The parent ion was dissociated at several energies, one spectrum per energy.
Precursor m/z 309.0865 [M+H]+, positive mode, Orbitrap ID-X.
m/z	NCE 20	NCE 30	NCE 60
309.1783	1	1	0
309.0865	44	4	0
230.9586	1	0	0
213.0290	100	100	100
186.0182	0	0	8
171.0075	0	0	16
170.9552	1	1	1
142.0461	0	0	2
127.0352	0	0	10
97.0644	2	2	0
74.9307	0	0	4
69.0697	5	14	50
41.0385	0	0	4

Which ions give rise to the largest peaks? 213.0290 C9H7F2N2S+, 69.0697 C5H9+. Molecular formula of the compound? C15H14F2N2OS. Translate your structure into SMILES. O=C(Nc1nc(-c2ccc(F)cc2F)cs1)C1CCCC1.
